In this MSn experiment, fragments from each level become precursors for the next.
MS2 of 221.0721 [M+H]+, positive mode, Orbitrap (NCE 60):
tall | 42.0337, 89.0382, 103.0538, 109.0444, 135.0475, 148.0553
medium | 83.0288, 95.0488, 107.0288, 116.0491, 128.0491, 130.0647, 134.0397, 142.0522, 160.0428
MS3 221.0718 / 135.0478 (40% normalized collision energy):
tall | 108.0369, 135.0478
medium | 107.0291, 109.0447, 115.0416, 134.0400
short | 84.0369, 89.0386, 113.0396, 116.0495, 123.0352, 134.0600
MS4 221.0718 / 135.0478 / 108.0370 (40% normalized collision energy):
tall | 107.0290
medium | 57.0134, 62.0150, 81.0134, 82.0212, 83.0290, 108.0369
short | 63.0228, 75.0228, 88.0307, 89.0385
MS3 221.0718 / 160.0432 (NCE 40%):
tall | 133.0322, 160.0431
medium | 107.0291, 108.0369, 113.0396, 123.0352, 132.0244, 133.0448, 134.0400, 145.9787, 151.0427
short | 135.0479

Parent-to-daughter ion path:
C11H10FN2O2+, minus C2H5O2 gives C9H5FN2+
- Neutral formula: C11H9FN2O2
- Structure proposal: Cn1cc(-c2ccc(F)c(C(=O)O)c2)cn1
